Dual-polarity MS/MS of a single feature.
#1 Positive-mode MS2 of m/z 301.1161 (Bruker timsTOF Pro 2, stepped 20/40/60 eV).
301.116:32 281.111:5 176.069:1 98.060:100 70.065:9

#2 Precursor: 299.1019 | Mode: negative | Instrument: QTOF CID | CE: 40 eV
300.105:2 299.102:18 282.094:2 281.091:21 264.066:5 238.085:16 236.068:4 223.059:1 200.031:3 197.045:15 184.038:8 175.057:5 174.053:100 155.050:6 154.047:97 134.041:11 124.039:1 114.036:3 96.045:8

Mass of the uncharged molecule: 300.1088 from 301.1161 as [M+H]+, 300.1092 from 299.1019 as [M-H]-.
Top-ranked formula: C14H15F3N2O2. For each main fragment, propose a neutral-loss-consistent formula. from the [M+H]+ precursor, 281.111 C14H15F2N2O2+; 98.060 C5H8NO+; 70.065 C4H8N+. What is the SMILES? Cc1c(NC(=O)C2CCCC(=O)N2)cccc1C(F)(F)F.
